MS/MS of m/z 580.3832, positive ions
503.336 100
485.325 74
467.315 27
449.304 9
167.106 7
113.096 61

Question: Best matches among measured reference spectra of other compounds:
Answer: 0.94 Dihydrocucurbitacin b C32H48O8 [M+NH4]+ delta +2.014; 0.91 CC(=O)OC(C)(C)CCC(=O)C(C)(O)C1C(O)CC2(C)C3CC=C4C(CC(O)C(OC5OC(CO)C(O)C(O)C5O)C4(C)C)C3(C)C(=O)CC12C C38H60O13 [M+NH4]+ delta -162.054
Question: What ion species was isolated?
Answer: [M+NH4]+
Question: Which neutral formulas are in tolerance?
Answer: C22H48F2N6O8 (-1.4 ppm), C34H44F2N4O (+1.9 ppm), C32H50O8 (-2.1 ppm), C27H53F3O6S (-3.8 ppm), C23H50ClF3N8S (-4.6 ppm); 97 CHNOPSFCl formulas within 5 ppm
Question: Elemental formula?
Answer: C32H50O8
Question: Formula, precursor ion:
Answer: C32H54NO8+
Question: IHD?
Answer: 8
Question: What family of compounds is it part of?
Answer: Cucurbitacins
Question: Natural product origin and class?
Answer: Terpenoids > Triterpenoids
Question: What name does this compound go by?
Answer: Cucurbitacin IIa
Question: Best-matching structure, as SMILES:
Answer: CC(=O)OC(C)(C)CCC(=O)C(C)(O)C1C(O)CC2(C)C3CC=C4C(CC(O)C(O)C4(C)C)C3(C)C(=O)CC12C
Question: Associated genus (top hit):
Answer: Hemsleya
Question: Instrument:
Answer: Orbitrap ID-X
Question: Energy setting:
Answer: NCE 20
